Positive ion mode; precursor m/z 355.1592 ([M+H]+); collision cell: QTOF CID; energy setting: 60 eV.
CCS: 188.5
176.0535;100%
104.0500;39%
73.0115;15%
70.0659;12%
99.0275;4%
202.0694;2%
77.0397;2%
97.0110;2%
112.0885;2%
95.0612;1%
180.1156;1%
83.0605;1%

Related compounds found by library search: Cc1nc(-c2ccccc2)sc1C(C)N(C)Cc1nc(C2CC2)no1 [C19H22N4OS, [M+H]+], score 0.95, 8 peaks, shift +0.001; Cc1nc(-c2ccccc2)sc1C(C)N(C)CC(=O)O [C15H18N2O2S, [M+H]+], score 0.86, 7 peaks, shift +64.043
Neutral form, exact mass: 354.1514
What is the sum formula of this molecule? C19H22N4OS
Functional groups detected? tertiary amine, benzene ring, thiazole
Canonical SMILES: Cc1nc(-c2ccccc2)sc1C(C)N(C)Cc1noc(C2CC2)n1
Substance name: [(5-cyclopropyl-1,2,4-oxadiazol-3-yl)methyl](methyl)[1-(4-methyl-2-phenyl-1,3-thiazol-5-yl)ethyl]amine
